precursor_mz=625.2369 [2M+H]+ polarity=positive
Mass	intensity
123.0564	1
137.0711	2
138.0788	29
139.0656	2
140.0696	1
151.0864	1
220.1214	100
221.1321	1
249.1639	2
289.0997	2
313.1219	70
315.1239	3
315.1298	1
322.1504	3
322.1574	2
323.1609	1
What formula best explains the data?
C14H20N2O4S
Structure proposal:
CCS(=O)(=O)Nc1ccc(NC(=O)C2CC2C)cc1OC
Instrument:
Bruker timsTOF Pro 2
Energy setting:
stepped 20/40/60 eV
CCS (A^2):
232.7
